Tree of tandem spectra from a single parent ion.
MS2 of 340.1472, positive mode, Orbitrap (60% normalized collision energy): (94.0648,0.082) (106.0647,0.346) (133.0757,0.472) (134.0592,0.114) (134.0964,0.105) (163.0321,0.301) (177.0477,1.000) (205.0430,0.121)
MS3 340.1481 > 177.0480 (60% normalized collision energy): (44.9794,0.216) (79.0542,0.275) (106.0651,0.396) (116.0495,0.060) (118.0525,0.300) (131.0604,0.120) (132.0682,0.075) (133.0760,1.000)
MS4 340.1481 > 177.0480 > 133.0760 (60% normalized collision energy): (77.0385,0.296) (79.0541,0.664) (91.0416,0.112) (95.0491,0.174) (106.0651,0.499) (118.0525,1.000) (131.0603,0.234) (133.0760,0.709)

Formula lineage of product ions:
C19H22N3OS+ -(C10H13NO)-> C9H9N2S+ -(CS)-> C8H9N2+
Adduct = [M+H]+
Formula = C19H21N3OS
Smiles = Cc1cccc2[nH]c(SCC(=O)N(c3ccccc3)C(C)C)nc12
